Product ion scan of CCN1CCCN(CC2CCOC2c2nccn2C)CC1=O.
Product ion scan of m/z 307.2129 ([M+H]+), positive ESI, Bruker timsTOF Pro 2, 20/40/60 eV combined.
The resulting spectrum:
70.0661 (8, C4H8N+), 72.0818 (6, C4H10N+), 84.0817 (24, C5H10N+), 86.0972 (4, C5H12N+), 126.0920 (4, C7H12NO+), 127.1236 (34, C7H15N2+), 135.0922 (2, C8H11N2+), 155.1185 (33, C8H15N2O+), 165.1028 (5, C9H13N2O+), 307.2136 (100, C16H27N4O2+)
